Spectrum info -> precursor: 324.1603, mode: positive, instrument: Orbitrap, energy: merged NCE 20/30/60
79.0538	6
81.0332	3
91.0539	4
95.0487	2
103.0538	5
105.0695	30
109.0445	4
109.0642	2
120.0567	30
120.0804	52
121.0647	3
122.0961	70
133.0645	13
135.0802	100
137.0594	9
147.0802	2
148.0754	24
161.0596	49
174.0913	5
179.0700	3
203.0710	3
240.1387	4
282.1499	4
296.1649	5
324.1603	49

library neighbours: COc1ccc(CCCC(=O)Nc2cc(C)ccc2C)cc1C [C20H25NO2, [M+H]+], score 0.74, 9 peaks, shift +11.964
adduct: [M+H]+
formula: C20H21NO3
fragments: 135.0802 C9H11O+; 122.0961 C8H12N+; 120.0804 C8H10N+
smiles: COc1ccc(C2CC(=O)N(c3ccc(C)cc3C)C(=O)C2)cc1
